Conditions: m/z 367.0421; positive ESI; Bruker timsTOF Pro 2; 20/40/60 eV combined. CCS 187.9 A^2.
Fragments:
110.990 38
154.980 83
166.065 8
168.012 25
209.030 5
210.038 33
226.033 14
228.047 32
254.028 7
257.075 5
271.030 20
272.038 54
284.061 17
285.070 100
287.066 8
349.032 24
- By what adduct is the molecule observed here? [M+H]+
- Anyone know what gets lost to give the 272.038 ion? CH5NO2S
- What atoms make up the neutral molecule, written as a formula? C15H14N2O5S2
- RDBE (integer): 10
- Substructures: carboxylic acid, amide, sulfonamide, benzene ring, thiophene
- Structure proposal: CNS(=O)(=O)c1ccc2c(c1)N(C(=O)c1ccc(C(=O)O)s1)CC2
